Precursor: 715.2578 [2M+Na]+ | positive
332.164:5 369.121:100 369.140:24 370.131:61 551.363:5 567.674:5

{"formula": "C18H22N2O3S", "instrument": "Bruker timsTOF Pro 2", "collision_energy": "20 eV", "ccs": "242.4"}
